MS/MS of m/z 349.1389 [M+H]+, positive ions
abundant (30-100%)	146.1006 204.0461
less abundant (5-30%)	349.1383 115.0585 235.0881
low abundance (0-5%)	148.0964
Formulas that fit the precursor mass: C11H21N6O5P (+1.5 ppm), C18H21FN2O2S (+2.4 ppm), C14H25Cl2F3N2 (-8.8 ppm); 83 CHNOPSFCl formulas within 10 ppm. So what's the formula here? C18H21FN2O2S. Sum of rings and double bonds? 9. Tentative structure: CSC1CCCC1N(C)C(=O)c1c[nH]c2c(C)cc(F)cc2c1=O. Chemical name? 6-fluoro-N,8-dimethyl-N-[2-(methylsulfanyl)cyclopentyl]-4-oxo-1,4-dihydroquinoline-3-carboxamide. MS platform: Bruker timsTOF Pro 2. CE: 20 eV. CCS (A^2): 180.5.
